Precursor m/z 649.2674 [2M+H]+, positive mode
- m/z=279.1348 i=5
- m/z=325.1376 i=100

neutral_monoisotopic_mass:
324.1297
Top-ranked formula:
C13H19F3N2O4
Instrument:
Bruker timsTOF Pro 2
Energy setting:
20 eV
Collision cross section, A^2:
238.7
